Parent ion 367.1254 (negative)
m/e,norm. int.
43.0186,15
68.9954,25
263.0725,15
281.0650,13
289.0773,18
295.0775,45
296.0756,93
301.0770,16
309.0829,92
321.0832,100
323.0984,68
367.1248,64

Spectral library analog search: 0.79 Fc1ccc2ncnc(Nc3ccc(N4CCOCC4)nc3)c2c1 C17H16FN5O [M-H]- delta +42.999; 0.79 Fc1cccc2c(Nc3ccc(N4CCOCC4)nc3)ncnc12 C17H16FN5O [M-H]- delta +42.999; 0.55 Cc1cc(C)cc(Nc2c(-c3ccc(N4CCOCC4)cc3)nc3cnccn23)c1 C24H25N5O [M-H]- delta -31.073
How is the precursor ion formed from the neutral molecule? [M-H]-
Assigned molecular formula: C21H18F2N2O2
Anyone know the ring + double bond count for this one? 13
Functional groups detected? phenol; aniline nitrogen; benzene ring; pyridine; morpholine; aryl fluoride
Canonical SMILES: c1cc(-c2ccncc2-c2cc(F)c(O)c(F)c2)ccc1N1CCOCC1
Which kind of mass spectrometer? Orbitrap ID-X
Collision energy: NCE 60
